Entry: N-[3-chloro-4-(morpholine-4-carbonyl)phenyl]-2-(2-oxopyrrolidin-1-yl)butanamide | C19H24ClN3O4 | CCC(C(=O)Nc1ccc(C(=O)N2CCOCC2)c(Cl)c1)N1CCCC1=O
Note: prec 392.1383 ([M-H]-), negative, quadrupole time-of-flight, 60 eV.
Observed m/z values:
strong (>30%): 84.0462 90.0354 203.0834 239.0598
medium (5-30%): 89.0269 117.0219 118.0287 151.9904 158.0610 211.0510 214.0756 243.1146 296.1048 307.0880 362.0911 392.1375
weak (<5%): 131.0609 159.0689
CCS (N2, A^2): 202.0
